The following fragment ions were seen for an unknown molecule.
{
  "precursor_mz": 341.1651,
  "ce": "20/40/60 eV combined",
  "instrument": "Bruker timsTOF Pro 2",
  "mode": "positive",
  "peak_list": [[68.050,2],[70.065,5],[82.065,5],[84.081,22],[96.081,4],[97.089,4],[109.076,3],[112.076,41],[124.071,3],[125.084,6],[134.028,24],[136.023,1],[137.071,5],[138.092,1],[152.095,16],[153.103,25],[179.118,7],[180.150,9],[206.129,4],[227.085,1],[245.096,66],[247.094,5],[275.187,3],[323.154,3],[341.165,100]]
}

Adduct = [M+H]+
Neutral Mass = 340.1569
Diagnostic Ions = 70.065 = pyrrolinium (proline/pyrrolidine immonium)
Formula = C15H24N4O3S
Rdbe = 6
Smiles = O=C(CN1CCCS1(=O)=O)N1CCCC1Cn1nc(C)cc1C
Name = 2-(2-{2-[(3,5-dimethyl-1H-pyrazol-1-yl)methyl]pyrrolidin-1-yl}-2-oxoethyl)-1lambda6,2-thiazolidine-1,1-dione
